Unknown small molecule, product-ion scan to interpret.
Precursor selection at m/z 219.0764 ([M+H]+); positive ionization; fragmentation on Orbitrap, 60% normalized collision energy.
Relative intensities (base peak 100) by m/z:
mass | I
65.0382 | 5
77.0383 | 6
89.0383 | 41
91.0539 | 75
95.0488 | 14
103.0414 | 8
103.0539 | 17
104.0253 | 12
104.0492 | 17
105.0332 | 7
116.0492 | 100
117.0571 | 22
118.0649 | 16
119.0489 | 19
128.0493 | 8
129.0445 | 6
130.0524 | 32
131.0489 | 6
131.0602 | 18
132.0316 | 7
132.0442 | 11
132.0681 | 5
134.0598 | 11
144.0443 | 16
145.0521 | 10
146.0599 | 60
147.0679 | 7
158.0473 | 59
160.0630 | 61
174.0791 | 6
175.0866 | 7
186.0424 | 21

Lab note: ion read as [M+H]+, so M = 219.0764 - 1.0073 = 218.0691 Da.
Neutral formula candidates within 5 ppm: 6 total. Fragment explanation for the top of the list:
C11H10N2O3 -0.1 ppm, 99%
C9H12F2N2S +0.9 ppm, 30%
C6H11ClN6O +3.8 ppm, 23%
The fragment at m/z 160.0630 argues against C9H12F2N2S, since only C11H10N2O3 gives a fit, namely C9H8N2O+.
Going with C11H10N2O3 here - most fragments fit it, -0.1 ppm off, RDBE 8.
My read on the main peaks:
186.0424 C10H6N2O2+, loss of CH5O
160.0630 C9H8N2O+, loss of C2H3O2
158.0473 C9H6N2O+, loss of C2H5O2
131.0602 C8H7N2+, loss of C3H4O3
130.0524 C8H6N2+, loss of C3H5O3
Candidate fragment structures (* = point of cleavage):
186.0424 *C(=O)Cc1nn(*)c(=O)c2ccccc12
160.0630 *c1nn(C)c(=O)c2ccccc12
158.0473 *c1nn(C)c(=O)c2ccccc12
The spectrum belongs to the C11H10N2O3 compound Cn1nc(CC(=O)O)c2ccccc2c1=O.
